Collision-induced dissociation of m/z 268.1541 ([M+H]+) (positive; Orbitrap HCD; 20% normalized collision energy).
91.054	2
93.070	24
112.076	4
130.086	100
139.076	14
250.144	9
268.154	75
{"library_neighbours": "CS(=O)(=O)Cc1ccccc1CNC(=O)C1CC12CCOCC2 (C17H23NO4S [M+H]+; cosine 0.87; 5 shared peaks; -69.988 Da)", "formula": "C14H21NO4", "fragments": "139.076 C8H11O2+; 130.086 C6H12NO2+; 93.070 C7H9+", "rdbe": "5", "groups": "carboxylic acid; amide; piperidine", "smiles": "O=C(O)C1CCCN(C(=O)C2CC23CCOCC3)C1"}
